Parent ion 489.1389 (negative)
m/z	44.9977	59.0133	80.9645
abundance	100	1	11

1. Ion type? [M+HCOO]-
2. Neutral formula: C24H25FO5S
3. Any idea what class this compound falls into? Organooxygen compounds / Carbohydrates and carbohydrate conjugates
4. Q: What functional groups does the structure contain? alcohol, benzene ring, thiophene, aryl fluoride
5. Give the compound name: Canagliflozin
6. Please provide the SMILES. Cc1ccc(C2OC(CO)C(O)C(O)C2O)cc1Cc1ccc(-c2ccc(F)cc2)s1
7. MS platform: Orbitrap ID-X
8. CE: 60% (normalized)
